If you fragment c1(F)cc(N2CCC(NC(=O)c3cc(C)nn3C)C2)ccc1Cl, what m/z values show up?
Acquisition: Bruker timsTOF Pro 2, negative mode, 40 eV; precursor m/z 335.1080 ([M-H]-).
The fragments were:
major (> 30 %) at m/z 144.0015 [C6H4ClFN-], 95.0625.
moderate (5–30 %) at m/z 170.0208, 158.0150, 170.0165, 158.0212.
CCS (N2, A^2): 184.9
